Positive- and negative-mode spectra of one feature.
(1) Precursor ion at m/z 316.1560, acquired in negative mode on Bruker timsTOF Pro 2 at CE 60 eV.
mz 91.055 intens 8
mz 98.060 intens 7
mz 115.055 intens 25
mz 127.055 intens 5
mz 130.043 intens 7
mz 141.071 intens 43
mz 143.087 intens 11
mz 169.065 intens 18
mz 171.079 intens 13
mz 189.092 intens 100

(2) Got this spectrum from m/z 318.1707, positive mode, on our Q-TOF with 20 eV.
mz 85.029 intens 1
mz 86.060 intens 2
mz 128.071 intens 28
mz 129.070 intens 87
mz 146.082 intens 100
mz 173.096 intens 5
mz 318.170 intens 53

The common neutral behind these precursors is 317.1633 from 316.1560 as [M-H]-; 317.1634 from 318.1707 as [M+H]+.
Q: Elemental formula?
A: C18H23NO4
Q: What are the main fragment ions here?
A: from the [M-H]- precursor, 189.092 C12H13O2-, 169.065 C12H9O-, 143.087 C11H11-, 141.071 C11H9-, 115.055 C9H7-
Q: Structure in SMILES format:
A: O=C(O)CC1CN(C(=O)CC2CCc3ccccc3C2)CCO1
